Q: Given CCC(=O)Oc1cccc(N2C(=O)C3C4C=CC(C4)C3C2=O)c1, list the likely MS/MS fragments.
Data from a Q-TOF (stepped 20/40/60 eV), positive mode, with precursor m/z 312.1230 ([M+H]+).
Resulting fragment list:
MAJOR (30-100%): 190.0503 [C10H8NO3+]. MODERATE (5-30%): 144.0449 [C9H6NO+], 148.0398 [C8H6NO2+], 162.0553 [C9H8NO2+], 246.0767 [C13H12NO4+], 256.0972 [C15H14NO3+]. MINOR (0-5%): 93.0338 [C6H5O+], 116.0496 [C8H6N+], 120.0449 [C7H6NO+], 134.0602 [C8H8NO+].
